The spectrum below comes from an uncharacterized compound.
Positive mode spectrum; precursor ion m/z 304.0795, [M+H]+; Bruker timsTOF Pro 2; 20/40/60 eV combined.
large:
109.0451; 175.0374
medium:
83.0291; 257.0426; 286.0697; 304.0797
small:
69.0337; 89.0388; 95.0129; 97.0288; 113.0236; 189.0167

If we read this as [M+H]+, the neutral should be 304.0795 - 1.0073 = 303.0722 Da.
Even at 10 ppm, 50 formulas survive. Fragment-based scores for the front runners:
C13H12F3NO4 +1.3 ppm, 100%
C9H11F2N7OS +2.8 ppm, 100%
C11H17N3O3S2 +3.6 ppm, 100%
C16H11F2NO3 +5.0 ppm, 100%
C13H12F3NO4 and C11H17N3O3S2 tie on the fragments. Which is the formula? C13H12F3NO4 (+1.3 ppm, RDBE 7).
Top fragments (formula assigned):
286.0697 C13H11F3NO3+, loss of water (H2O)
257.0426 C12H8F3O3+, loss of CH5NO
175.0374 C8H6F3O+, loss of C5H7NO3
113.0236 C5H5O3+, loss of C8H8F3NO
97.0288 C5H5O2+, loss of C8H8F3NO2
95.0129 C5H3O2+, loss of C8H10F3NO2
Our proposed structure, FC(F)(F)Oc1ccccc1CNC(=O)C1(C(=O)O)CC1, matches the formula C13H12F3NO4.
